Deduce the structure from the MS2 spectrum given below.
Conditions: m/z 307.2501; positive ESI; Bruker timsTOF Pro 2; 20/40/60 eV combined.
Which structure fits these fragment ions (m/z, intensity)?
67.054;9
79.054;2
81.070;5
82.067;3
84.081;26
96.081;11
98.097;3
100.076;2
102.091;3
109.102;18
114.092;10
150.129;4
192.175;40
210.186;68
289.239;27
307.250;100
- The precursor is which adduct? [M+H]+
- Based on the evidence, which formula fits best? C17H30N4O
- Which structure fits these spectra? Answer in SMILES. Cc1nc(C)n(C2CCCN(CC3(O)CCC(C)CC3)C2)n1
